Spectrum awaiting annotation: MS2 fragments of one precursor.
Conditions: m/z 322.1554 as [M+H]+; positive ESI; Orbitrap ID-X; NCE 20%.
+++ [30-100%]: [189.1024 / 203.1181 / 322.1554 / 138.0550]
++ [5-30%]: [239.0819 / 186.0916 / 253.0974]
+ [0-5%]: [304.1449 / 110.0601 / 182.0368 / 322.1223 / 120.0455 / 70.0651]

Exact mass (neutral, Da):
321.1477
Formula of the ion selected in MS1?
C19H20N3O2+
Major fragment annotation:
203.1181 C12H15N2O+, 189.1024 C11H13N2O+, 186.0916 C12H12NO+
m/z 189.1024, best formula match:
C11H13N2O+
What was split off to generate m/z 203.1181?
C7H5NO
Q: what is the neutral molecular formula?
C19H19N3O2
Calculate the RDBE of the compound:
12
Substructure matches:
amide; benzene ring; pyridine; piperidine
Proposed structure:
Cc1ccc(C(=O)N2CCCCC2c2nc3ccccc3o2)nc1
Compound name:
2-[1-(5-methylpyridine-2-carbonyl)piperidin-2-yl]-1,3-benzoxazole
